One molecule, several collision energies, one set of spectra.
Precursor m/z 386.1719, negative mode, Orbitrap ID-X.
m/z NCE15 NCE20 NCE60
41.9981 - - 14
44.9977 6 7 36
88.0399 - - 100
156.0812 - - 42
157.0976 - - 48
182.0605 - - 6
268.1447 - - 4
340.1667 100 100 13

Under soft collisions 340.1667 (C19H22N3O3-) leads; under hard collisions 88.0399 (C3H6NO2-) leads.
- Ion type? [M+HCOO]-
- Which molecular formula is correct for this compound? C19H23N3O3
- Annotated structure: COCC(=O)N1CCN(C(=O)c2c[nH]cc2Cc2ccccc2)CC1
